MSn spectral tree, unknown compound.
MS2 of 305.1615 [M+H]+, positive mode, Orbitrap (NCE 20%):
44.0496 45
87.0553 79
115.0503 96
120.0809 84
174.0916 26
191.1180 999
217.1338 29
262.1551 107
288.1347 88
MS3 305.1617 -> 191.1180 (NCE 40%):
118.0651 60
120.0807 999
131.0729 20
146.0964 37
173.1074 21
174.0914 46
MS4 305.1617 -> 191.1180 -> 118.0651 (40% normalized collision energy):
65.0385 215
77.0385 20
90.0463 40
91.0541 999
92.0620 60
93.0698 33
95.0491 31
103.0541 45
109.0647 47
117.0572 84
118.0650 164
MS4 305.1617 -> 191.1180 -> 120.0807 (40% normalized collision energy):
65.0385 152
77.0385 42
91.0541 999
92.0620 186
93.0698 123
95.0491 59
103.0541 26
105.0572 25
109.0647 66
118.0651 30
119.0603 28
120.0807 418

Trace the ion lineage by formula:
C15H21N4O3+ -(C4H6N2O2)-> C11H15N2O+ -(C3H7NO)-> C8H8N+
C15H21N4O3+ -(C4H6N2O2)-> C11H15N2O+ -(C3H5NO)-> C8H10N+
FORMULA	C15H20N4O3
SMILES	Cc1ccc(N2CCC(NC(=O)C(C)NC(N)=O)C2=O)cc1
